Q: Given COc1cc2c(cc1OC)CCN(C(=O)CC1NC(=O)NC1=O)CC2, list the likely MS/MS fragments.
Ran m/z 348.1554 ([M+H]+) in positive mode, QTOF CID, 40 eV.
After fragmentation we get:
mzs = [234.113, 219.090, 208.134, 206.118, 191.107, 179.107, 176.084, 160.089]
intensities = [87, 16, 16, 13, 100, 10, 25, 33]
Ion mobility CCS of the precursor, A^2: 173.2
